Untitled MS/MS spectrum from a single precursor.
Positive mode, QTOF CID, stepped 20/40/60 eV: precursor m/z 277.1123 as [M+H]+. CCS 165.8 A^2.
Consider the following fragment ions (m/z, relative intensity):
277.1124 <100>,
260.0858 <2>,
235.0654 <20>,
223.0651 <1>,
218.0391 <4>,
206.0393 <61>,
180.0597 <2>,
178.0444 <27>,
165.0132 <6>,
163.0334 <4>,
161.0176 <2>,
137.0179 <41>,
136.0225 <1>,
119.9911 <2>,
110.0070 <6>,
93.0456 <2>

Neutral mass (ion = [M+H]+): 277.1123 - 1.0073 = 276.1050 Da.
24 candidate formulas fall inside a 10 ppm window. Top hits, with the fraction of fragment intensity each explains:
C13H16N4OS +2.0 ppm, 100%
C12H18ClFN2O2 +3.4 ppm, 84%
C11H18FN2O3P +4.0 ppm, 84%
C10H14F2N4O3 +5.9 ppm, 97%
Since C13H16N4OS explains more fragment intensity than any rival, it was chosen (+2.0 ppm, RDBE 8).
Fragment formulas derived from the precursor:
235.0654 C10H11N4OS+, loss of C3H6
218.0391 C10H8N3OS+, loss of C3H9N
206.0393 C9H8N3OS+, loss of C4H9N
178.0444 C8H8N3S+, loss of C5H9NO
163.0334 C8H7N2S+, loss of C5H10N2O
Candidate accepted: Cc1nc(N)c2c(C)c(C(=O)N3CCC3C)sc2n1, C13H16N4OS.
